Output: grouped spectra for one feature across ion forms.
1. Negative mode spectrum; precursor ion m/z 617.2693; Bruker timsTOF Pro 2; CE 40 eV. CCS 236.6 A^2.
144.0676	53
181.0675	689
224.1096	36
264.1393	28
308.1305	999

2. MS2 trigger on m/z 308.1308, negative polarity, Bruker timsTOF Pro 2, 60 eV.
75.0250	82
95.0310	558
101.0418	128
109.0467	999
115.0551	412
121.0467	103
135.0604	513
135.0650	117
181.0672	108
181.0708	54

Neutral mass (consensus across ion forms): 309.1383 from 617.2693 as [2M-H]-; 309.1381 from 308.1308 as [M-H]-
Q: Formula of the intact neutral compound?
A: C16H20FNO4
Q: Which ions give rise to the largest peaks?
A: from the [2M-H]- precursor, 308.1305 C16H19FNO4-; 224.1096 C12H15FNO2-; 144.0676 C6H10NO3-
Q: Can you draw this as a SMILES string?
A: CC(Cc1cccc(F)c1)C(=O)N1CCOC(CC(=O)O)C1
